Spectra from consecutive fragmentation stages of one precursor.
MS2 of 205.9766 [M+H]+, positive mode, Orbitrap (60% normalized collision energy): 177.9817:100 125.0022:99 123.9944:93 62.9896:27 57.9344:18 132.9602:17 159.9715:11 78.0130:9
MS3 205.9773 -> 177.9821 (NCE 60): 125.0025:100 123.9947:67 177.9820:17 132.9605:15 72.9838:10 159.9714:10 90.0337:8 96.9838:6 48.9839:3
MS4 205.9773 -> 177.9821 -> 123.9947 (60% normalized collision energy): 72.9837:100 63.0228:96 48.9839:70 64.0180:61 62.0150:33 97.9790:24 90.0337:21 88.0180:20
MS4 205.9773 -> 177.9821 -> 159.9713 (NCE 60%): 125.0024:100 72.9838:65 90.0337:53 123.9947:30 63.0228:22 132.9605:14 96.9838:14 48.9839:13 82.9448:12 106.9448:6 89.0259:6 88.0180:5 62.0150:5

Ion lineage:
C7H6Cl2NO2+ -(CO)-> C6H6Cl2NO+ -(ClH3O)-> C6H3ClN+
C7H6Cl2NO2+ -(CO)-> C6H6Cl2NO+ -(H2O)-> C6H4Cl2N+
Question: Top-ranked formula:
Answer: C7H5Cl2NO2
Question: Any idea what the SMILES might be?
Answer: C(C(=O)O)c1ncc(Cl)cc1Cl
